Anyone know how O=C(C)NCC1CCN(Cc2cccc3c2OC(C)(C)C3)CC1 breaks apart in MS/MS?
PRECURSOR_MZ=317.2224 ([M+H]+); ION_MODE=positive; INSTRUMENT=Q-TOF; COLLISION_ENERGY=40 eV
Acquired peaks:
91.0548 7 C7H7+
105.0708 3 C8H9+
119.0497 37 C8H7O+
133.1021 3 C10H13+
161.0970 100 C11H13O+
CCS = 178.0
